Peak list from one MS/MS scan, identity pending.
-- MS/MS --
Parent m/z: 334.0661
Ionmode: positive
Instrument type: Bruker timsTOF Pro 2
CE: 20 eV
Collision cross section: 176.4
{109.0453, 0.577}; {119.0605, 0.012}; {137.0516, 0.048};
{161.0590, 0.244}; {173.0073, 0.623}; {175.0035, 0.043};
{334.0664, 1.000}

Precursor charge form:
[M+H]+
Neutral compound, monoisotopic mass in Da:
333.0583
Report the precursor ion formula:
C15H13FN3O3S+
MS2 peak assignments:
173.0073 C7H6FO2S+, 109.0453 C7H6F+
Which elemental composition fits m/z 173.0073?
C7H6FO2S+
Determine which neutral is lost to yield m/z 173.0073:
C8H7N3O
Any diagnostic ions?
109.0453 = fluorobenzyl
Chemical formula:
C15H12FN3O3S
Q: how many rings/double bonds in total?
11
Functional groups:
sulfonamide, benzene ring, aryl fluoride
Give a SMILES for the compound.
O=S(=O)(Nc1nnc(-c2ccccc2)o1)c1cc(C)cc(F)c1
